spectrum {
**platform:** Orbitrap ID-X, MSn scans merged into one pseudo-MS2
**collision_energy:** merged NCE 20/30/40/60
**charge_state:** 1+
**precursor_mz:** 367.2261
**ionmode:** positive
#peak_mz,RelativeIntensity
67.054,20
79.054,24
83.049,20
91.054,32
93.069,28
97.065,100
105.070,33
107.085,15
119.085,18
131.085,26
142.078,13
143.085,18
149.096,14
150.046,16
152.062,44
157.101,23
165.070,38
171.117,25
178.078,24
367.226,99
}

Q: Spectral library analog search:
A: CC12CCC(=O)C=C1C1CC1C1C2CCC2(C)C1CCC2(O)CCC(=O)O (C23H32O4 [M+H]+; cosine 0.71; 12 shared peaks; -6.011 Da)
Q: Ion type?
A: [M+H]+
Q: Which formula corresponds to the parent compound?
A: C24H30O3
Q: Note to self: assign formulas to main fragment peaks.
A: 171.117 C13H15+; 152.062 C12H8+; 131.085 C10H11+; 105.070 C8H9+; 97.065 C6H9O+; 93.069 C7H9+; 91.054 C7H7+; 79.054 C6H7+
Q: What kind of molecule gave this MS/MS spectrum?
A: Steroid lactones
Q: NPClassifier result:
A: Terpenoids; Steroids; Androstane steroids
Q: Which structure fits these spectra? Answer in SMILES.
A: C1CC2C(C3CC3C3=CC(=O)CCC32C)C2C3CC3C3(CCC(=O)O3)C12C
Q: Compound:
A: Drospirenone
Q: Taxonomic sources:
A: Macaca fascicularis
